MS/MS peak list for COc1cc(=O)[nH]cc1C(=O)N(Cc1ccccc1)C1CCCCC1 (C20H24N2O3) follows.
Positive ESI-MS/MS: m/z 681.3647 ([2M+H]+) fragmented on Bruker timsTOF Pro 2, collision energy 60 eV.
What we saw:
- s [over 30%]: 91.055 [C7H7+]	259.109 [C14H15N2O3+]	341.187 [C20H25N2O3+]
- m [5 to 30%]: 152.035 [C7H6NO3+]
- w [up to 5%]: 154.050 [C7H8NO3+]	188.144 [C13H18N+]	190.160 [C13H20N+]	216.103 [C13H14NO2+]
Ion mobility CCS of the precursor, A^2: 265.4
